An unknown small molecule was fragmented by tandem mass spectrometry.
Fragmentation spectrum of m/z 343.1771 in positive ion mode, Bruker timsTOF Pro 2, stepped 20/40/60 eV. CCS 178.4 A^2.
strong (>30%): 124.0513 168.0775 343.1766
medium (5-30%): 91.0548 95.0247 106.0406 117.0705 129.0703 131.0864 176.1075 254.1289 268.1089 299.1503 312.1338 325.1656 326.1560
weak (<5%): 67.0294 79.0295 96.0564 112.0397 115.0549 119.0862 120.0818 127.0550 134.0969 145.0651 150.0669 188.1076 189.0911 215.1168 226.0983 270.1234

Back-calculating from [M+H]+, 343.1771 - 1.0073 yields a neutral mass of 342.1698 Da.
Within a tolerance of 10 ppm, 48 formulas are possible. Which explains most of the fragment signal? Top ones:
C18H22N4O3 +1.8 ppm, 98%
C12H23N8O2P +4.9 ppm, 98%
C11H19FN10O2 +6.4 ppm, 98%
Parsimony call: C18H22N4O3 (+1.8 ppm, RDBE 10) beats C12H23N8O2P, which covers the fragments equally but needs more heteroatom kinds.
Can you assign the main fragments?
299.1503 C16H19N4O2+, loss of C2H4O
176.1075 C11H14NO+, loss of C7H9N3O2
168.0775 C7H10N3O2+, loss of C11H13NO
124.0513 C5H6N3O+, loss of C13H17NO2
91.0548 C7H7+, loss of C11H16N4O3; benzyl/tropylium
Which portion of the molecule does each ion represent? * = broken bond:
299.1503 *Oc1cncc(NCC2CC(=O)N(C)C2c2ccccc2)n1
176.1075 *C1CC(=O)N(C)C1c1ccccc1
168.0775 *CNc1cncc(OCCO)n1
91.0548 *C(*)c1ccccc1
Name: (4S,5R)-4-({[6-(2-hydroxyethoxy)pyrazin-2-yl]amino}methyl)-1-methyl-5-phenylpyrrolidin-2-one; Formula: C18H22N4O3; SMILES: CN1C(=O)CC(CNc2cncc(OCCO)n2)C1c1ccccc1
